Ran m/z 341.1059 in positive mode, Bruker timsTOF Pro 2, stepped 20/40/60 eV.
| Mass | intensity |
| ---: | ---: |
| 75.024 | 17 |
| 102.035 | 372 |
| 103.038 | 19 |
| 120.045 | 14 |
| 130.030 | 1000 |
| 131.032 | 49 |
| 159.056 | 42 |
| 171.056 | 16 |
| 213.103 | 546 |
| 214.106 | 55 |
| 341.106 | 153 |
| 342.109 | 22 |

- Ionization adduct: [M+H]+
- Calculate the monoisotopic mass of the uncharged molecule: 340.0979
- Give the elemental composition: C19H17ClN2O2
- Rings/DBs: 12
- Name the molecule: 3-[4-(2-chlorophenoxy)piperidine-1-carbonyl]benzonitrile
- Structure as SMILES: N#Cc1cccc(C(=O)N2CCC(Oc3ccccc3Cl)CC2)c1
